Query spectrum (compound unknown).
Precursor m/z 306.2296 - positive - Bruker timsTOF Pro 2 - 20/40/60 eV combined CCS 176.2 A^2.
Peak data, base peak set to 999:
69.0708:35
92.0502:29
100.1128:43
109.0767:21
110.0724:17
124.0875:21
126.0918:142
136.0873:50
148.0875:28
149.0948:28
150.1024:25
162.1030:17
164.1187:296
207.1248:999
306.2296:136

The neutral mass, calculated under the [M+H]+ assumption, is 306.2296 - 1.0073 = 305.2223 Da.
Considering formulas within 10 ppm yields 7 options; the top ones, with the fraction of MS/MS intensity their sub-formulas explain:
C16H27N5O +2.5 ppm, 100%
C14H32N3O2P -2.9 ppm, 70%
C15H32ClN3O -3.5 ppm, 61%
C16H35NS2 +4.0 ppm, 61%
C15H31NO5 +6.9 ppm, 61%
C16H27N5O accounts for the largest share of fragment intensity and is selected (+2.5 ppm, RDBE 6).
Working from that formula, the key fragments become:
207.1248 C10H15N4O+, loss of C6H13N
164.1187 C9H14N3+, loss of C7H14N2O
136.0873 C7H10N3+, loss of C9H18N2O
126.0918 C7H12NO+, loss of C9H16N4
100.1128 C6H14N+, loss of C10H14N4O
This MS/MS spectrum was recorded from CCc1nc(C2CCN(C(=O)N(C)C3CCCC3)CC2)n[nH]1, which has the formula C16H27N5O.
